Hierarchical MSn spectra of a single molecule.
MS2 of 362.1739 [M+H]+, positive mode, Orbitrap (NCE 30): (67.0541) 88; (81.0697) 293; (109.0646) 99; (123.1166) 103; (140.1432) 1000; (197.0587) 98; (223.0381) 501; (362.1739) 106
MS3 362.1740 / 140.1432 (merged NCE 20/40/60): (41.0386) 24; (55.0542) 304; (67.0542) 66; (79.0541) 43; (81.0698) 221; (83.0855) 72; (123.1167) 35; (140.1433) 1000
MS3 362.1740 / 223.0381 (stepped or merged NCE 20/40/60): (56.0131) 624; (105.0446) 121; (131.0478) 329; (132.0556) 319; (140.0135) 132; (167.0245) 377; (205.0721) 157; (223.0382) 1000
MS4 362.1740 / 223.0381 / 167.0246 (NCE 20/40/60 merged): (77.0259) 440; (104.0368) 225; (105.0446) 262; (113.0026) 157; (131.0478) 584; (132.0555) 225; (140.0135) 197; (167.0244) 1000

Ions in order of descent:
C18H25ClN5O+, minus C9H7ClN4O gives C9H18N+
C18H25ClN5O+, minus C9H17N gives C9H8ClN4O+, minus C2H2NO gives C7H6ClN3+
1. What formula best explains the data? C18H24ClN5O
2. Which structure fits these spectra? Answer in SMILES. O=C(NCCc1cnc2c(Cl)cnn2c1)N1CC(C2CCCCC2)C1
